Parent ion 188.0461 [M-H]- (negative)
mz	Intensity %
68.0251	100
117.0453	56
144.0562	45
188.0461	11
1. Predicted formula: C9H7N3O2
2. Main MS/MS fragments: 144.0562 C8H6N3-; 68.0251 C2H2N3-
3. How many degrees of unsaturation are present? 8
4. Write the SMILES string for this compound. O=C(O)c1cccc(-n2cncn2)c1
5. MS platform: Orbitrap ID-X
6. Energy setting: merged NCE 20/30/60
